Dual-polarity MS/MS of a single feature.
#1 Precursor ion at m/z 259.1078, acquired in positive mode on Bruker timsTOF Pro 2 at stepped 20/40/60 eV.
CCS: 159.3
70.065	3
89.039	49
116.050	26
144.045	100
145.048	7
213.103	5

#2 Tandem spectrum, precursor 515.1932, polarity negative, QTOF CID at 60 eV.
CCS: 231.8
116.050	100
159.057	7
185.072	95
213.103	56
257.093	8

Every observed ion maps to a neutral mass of 258.1005 from 259.1078 as [M+H]+; 258.1002 from 515.1932 as [2M-H]-.
Question: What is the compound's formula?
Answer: C14H14N2O3
Question: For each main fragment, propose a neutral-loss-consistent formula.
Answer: from the [2M-H]- precursor, 257.093 C14H13N2O3-; 213.103 C13H13N2O-; 185.072 C11H9N2O-; 159.057 C9H7N2O-; 116.050 C8H6N-
Question: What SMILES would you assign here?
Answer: O=C(NC1(C(=O)O)CCC1)c1cc2ccccc2[nH]1
Question: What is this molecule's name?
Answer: 1-(1H-indole-2-amido)cyclobutane-1-carboxylic acid
